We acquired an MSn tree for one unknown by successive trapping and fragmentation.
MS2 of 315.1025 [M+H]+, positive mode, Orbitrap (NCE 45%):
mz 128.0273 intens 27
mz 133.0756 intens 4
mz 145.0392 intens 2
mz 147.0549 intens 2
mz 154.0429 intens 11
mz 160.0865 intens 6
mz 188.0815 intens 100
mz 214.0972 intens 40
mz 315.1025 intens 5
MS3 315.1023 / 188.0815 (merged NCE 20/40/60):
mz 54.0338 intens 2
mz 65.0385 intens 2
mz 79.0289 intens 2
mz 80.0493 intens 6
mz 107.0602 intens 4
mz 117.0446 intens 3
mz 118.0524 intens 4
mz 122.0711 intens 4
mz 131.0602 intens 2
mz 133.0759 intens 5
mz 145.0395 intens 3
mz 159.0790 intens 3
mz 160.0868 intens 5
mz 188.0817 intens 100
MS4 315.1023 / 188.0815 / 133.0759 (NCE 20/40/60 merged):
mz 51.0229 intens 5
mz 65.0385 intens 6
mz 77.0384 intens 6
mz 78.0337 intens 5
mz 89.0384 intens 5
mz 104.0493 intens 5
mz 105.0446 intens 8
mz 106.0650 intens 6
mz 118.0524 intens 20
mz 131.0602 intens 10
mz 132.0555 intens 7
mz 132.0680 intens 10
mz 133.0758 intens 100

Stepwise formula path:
C14H15N6OS+, minus C4H5N3S gives C10H10N3O+, minus C2HNO gives C8H9N2+
Give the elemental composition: C14H14N6OS
Annotation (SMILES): c1coc(-c2ccc(N3CCN(c4nncs4)CC3)nn2)c1
